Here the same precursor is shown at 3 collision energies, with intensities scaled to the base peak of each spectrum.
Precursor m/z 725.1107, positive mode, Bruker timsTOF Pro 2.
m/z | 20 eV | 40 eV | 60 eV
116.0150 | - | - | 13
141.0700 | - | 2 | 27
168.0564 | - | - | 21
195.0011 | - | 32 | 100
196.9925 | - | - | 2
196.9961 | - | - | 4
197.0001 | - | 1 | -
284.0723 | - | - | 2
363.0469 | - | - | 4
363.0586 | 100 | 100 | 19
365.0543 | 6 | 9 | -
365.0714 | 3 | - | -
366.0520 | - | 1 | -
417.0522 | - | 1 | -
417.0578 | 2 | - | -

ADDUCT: [2M+H]+
FRAGMENTS: 141.0700 C11H9+
FORMULA: C15H14N4O3S2
SMILES: CS(=O)(=O)Nc1nnc(NC(=O)Cc2ccc3ccccc3c2)s1
